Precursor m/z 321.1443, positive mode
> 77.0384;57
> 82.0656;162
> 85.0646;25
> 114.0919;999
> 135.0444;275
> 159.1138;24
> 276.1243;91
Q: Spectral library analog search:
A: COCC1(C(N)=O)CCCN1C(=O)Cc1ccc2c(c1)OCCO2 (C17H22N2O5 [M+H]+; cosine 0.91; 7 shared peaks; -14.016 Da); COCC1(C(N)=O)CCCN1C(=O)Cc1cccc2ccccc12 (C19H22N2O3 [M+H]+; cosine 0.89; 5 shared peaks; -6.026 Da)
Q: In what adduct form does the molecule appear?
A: [M+H]+
Q: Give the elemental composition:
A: C16H20N2O5
Q: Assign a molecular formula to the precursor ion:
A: C16H21N2O5+
Q: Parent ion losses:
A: CH3NO (formamide (or NH3 + CO)) to 276.1243
Q: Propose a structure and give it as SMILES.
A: COCC1(C(N)=O)CCCN1C(=O)Cc1ccc2c(c1)OCO2
Q: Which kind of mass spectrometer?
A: Bruker timsTOF Pro 2
Q: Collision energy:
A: 20/40/60 eV combined
Q: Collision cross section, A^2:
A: 170.7
